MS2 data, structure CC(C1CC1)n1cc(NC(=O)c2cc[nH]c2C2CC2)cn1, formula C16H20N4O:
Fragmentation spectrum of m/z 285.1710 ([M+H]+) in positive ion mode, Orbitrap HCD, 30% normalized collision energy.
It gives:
134.060	999	C8H8NO+
69.070	461	C5H9+
217.109	396	C11H13N4O+
108.080	220	C7H10N+
106.065	104	C7H8N+
41.038	52	C3H5+
285.172	21	C16H21N4O+
